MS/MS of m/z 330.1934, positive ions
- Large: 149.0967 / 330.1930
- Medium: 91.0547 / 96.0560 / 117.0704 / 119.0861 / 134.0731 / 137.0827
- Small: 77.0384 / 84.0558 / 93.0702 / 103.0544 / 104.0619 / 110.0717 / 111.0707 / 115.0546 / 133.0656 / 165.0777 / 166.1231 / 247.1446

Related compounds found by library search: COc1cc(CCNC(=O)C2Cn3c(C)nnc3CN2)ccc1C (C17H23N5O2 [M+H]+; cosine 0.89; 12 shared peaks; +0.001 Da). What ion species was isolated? [M+H]+. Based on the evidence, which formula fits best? C17H23N5O2. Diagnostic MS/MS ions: 91.0547 = benzyl/tropylium. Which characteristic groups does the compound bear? amide; methoxy; secondary amine; benzene ring. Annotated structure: COc1ccc(C)cc1CCNC(=O)C1Cn2c(C)nnc2CN1. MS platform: Bruker timsTOF Pro 2. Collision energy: 20/40/60 eV combined. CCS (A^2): 171.1.
